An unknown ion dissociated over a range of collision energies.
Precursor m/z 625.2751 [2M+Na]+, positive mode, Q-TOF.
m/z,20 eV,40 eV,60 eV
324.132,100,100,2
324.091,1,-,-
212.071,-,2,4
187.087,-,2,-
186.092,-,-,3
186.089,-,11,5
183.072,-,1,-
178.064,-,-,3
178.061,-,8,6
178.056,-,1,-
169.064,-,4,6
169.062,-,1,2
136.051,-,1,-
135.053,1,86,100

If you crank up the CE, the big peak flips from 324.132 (C16H19N3NaO3+) to 135.053 (C5H8N2NaO+).
1. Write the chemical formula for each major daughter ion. 324.132 C16H19N3NaO3+, 186.089 C10H13NNaO+, 135.053 C5H8N2NaO+
2. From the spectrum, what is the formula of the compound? C16H19N3O3
3. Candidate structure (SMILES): Cc1nc(NC(=O)NC2(CO)CCc3ccccc32)oc1C
